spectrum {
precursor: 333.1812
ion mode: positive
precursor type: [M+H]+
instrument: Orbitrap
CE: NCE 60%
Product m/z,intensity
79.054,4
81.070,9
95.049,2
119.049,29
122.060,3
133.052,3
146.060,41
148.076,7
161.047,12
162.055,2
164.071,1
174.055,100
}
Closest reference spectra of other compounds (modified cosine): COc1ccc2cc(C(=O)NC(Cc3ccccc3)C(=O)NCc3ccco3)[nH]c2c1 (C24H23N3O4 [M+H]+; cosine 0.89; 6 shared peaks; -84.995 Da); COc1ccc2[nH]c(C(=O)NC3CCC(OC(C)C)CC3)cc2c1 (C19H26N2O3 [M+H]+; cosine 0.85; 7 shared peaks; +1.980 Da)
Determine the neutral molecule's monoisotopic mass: 332.1736
Formulas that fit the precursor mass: C9H26FN6O4P (+0.6 ppm), C18H24N2O4 (+1.0 ppm), C13H25ClN6O2 (+3.5 ppm), C16H29O5P (-4.0 ppm); 18 CHNOPSFCl formulas within 5 ppm
Which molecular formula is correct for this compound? C18H24N2O4
Can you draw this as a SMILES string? COc1ccc2cc(C(=O)NCC3(OCCO)CCCC3)[nH]c2c1
